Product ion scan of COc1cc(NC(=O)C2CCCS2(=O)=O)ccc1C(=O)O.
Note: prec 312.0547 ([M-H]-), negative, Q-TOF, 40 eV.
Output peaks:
+ (up to 5%): m/z 133.017 [C7H3NO2-] 166.051 [C8H8NO3-]
++ (5 to 30%): m/z 107.036 119.017 [C4H7O2S-] 122.061 [C7H8NO-] 148.041 [C8H6NO2-]
+++ (over 30%): m/z 90.985 [C2H3O2S-] 118.029 [C7H4NO-]
CCS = 182.9
